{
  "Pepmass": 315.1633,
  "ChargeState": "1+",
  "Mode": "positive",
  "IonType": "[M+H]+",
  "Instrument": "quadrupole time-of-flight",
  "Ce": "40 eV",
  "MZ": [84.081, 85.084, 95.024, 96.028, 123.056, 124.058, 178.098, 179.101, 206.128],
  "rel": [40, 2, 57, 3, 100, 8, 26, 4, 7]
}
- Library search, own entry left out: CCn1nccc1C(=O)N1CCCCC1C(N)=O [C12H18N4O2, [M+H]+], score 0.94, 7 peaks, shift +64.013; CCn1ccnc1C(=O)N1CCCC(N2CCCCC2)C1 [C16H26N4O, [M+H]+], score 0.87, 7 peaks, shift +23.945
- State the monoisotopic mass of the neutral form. 314.1554
- Possible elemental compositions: C14H20F2N4O2 (+1.9 ppm), C12H25F2N2O3P (-3.4 ppm), C17H19FN4O (+5.5 ppm), C14H29ClFO2P (-5.6 ppm), C15H29Cl2FO (-6.1 ppm); 32 CHNOPSFCl formulas within 10 ppm
- Give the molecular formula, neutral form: C14H20F2N4O2
- Molecular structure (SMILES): CCn1nccc1C(=O)N1CCCCC1C(=O)NCC(F)F
- Name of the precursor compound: (2S)-N-(2,2-difluoroethyl)-1-(1-ethyl-1H-pyrazole-5-carbonyl)piperidine-2-carboxamide
